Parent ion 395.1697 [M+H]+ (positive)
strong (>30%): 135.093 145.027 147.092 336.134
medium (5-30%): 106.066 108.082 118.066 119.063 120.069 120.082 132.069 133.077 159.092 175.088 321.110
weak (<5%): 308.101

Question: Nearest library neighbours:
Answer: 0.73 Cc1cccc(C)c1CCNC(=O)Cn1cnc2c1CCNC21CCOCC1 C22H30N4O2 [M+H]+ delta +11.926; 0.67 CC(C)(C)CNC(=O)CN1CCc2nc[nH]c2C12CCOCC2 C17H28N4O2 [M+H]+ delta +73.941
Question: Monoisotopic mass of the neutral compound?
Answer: 394.1617
Question: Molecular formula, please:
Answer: C19H21F3N4O2
Question: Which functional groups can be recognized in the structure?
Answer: amide, secondary amine, benzene ring, imidazole, aryl fluoride
Question: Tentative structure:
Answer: O=C(Cn1cnc2c1CCNC21CCOCC1)NCc1c(F)cc(F)cc1F
Question: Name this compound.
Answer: 2-{1,5,6,7-tetrahydrospiro[imidazo[4,5-c]pyridine-4,4'-oxan]-1-yl}-N-[(2,4,6-trifluorophenyl)methyl]acetamide
Question: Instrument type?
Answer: Bruker timsTOF Pro 2
Question: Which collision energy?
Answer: 60 eV
Question: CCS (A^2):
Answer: 194.7
